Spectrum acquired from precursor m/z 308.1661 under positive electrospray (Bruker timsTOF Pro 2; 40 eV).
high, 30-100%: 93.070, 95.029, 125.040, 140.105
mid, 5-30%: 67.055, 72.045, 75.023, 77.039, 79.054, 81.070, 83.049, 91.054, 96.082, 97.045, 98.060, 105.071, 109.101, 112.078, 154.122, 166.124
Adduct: [M+H]+
Candidate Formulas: C10H22FN7OS (-0.8 ppm), C17H22FNO3 (+1.5 ppm), C14H23F2NO4 (-2.3 ppm), C13H21N7S (+3.0 ppm), C12H25N3O4S (+7.3 ppm); 21 CHNOPSFCl formulas within 10 ppm
Formula: C17H22FNO3
Precursor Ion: C17H23FNO3+
Fragments: 140.105 C8H14NO+, 125.040 C7H6FO+, 95.029 C6H4F+
Smiles: C1(CC2CCOCC2)CN(C(=O)COc2cccc(F)c2)C1
Name: 2-(3-fluorophenoxy)-1-{3-[(oxan-4-yl)methyl]azetidin-1-yl}ethan-1-one
